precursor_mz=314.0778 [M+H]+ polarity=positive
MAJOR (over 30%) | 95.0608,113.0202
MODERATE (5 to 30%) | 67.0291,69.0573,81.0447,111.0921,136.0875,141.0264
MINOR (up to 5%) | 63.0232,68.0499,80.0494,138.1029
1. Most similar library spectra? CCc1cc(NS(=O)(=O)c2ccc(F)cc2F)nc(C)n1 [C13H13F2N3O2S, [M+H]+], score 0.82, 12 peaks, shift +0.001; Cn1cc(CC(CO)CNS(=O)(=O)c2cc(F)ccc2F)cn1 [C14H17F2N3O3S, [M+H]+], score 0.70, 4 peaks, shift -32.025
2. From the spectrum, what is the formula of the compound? C13H13F2N3O2S
3. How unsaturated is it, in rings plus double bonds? 8
4. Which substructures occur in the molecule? sulfonamide; benzene ring; pyrimidine; aryl fluoride
5. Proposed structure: CCc1cc(NS(=O)(=O)c2ccc(F)c(F)c2)nc(C)n1
6. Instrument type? Bruker timsTOF Pro 2
7. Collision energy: 60 eV
8. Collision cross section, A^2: 170.8
